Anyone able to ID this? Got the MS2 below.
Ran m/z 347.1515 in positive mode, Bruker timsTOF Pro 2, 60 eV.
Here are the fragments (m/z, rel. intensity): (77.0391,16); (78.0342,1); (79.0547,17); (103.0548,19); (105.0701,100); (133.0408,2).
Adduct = [M+H]+
Formula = C20H18N4O2
Smiles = Cc1ccc(Cn2cccc(NC(=O)c3cc(C#N)cn3C)c2=O)cc1
Name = 4-cyano-1-methyl-N-{1-[(4-methylphenyl)methyl]-2-oxo-1,2-dihydropyridin-3-yl}-1H-pyrrole-2-carboxamide
